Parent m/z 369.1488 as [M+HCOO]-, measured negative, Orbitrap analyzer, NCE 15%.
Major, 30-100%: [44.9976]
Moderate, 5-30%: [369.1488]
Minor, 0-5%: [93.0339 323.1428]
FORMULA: C16H24N2O3S
GROUPS: methoxy, urea, thioether, benzene ring
SMILES: COC1(CNC(=O)NCCOc2ccccc2)CCSCC1
